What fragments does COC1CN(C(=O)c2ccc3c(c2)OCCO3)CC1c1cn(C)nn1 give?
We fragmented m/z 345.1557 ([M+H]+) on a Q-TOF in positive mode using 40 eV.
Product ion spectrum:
163.039 [100%] | 135.044 [13%] | 107.013 [5%]
Collision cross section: 181.5
